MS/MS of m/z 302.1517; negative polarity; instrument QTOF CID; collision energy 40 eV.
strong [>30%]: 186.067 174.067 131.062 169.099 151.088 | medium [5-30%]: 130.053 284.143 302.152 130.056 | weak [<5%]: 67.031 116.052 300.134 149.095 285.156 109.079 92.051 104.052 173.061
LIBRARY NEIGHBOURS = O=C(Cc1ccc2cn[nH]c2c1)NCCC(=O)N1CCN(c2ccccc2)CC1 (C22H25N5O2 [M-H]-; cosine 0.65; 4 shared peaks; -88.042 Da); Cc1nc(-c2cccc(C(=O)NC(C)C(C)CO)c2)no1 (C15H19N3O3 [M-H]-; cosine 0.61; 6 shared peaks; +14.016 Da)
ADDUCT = [M-H]-
FORMULA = C16H21N3O3
PRECURSOR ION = C16H20N3O3-
FRAGMENTS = 284.143 C16H18N3O2-, 186.067 C10H8N3O-, 174.067 C9H8N3O-, 131.062 C8H7N2-
SMILES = Cc1ccc(-c2noc(NCC3(CCO)CCOC3)n2)cc1
